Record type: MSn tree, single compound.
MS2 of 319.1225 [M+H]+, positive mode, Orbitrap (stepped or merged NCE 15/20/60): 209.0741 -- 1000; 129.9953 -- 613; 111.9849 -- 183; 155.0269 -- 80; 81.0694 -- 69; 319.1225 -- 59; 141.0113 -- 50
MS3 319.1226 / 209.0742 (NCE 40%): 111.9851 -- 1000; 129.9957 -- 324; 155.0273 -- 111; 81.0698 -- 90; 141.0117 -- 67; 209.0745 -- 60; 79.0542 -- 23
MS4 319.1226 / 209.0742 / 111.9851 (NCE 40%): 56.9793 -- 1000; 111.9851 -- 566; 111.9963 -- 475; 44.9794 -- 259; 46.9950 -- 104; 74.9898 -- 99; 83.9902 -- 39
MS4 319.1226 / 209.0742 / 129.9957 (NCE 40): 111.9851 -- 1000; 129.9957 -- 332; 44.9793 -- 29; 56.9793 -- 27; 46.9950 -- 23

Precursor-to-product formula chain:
C15H19N4O2S+, minus C5H6N2O gives C10H13N2OS+, minus C6H11N gives C4H2NOS+
1. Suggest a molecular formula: C15H18N4O2S
2. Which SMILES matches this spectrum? Cc1cnc(OCC2CCCN(C(=O)c3cscn3)C2)nc1
